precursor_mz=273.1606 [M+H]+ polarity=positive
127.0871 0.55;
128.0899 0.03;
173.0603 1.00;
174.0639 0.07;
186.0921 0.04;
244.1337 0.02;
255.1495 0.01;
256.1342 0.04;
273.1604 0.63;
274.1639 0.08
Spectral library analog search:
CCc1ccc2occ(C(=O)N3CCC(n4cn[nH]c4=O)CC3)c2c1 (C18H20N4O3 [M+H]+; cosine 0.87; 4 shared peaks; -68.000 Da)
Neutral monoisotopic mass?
272.1525
What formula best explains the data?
C16H20N2O2
Translate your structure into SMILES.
Cc1c(C(=O)N2CCC(CN)C2)oc2c(C)cccc12
MS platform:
Bruker timsTOF Pro 2
CE:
20 eV
